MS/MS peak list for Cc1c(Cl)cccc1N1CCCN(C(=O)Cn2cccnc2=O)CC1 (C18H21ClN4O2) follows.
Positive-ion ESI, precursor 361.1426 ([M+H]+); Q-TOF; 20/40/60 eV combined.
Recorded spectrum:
69.0092; 5 / 82.0295; 31 C4H4NO+ / 109.0402; 100 C5H5N2O+ / 111.0558; 39 C5H7N2O+ / 127.0510; 6 / 137.0350; 86 C6H5N2O2+ / 139.0507; 26 C6H7N2O2+ / 168.0581; 8 C9H11ClN+ / 182.0734; 6 C10H13ClN+ / 182.0928; 42 C8H12N3O2+ / 223.1002; 25 C12H16ClN2+ / 225.1161; 38 C12H18ClN2+ / 361.1435; 96 C18H22ClN4O2+.
CCS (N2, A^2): 178.1
